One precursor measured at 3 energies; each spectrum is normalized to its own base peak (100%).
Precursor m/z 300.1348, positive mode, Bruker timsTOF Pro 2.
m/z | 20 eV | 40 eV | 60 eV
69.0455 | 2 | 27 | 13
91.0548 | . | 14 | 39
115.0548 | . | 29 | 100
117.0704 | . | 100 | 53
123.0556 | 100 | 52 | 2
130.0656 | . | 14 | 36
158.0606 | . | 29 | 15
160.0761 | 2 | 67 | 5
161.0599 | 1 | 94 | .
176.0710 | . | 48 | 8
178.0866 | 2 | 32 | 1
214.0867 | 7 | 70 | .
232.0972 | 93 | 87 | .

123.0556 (C6H7N2O+) rules the low-energy spectrum, and 115.0548 (C9H7+) rules the high-energy one.
Adduct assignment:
[M+H]+
MolecularFormula:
C16H17N3O3
Candidate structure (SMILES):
O=C(O)c1cccc2c1CCN(C(=O)CCn1cccn1)C2
Exam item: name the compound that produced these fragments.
2-[3-(1H-pyrazol-1-yl)propanoyl]-1,2,3,4-tetrahydroisoquinoline-5-carboxylic acid
